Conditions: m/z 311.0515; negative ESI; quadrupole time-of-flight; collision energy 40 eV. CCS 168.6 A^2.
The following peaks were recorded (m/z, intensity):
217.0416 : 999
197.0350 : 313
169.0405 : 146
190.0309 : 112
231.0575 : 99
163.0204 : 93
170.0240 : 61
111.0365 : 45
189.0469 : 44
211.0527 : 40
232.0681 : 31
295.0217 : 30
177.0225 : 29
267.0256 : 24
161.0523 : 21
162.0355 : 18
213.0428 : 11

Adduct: [M-H]-
Formula: C13H13FN2O4S
Smiles: COc1ccc(S(=O)(=O)Nc2ccc(F)cn2)cc1OC
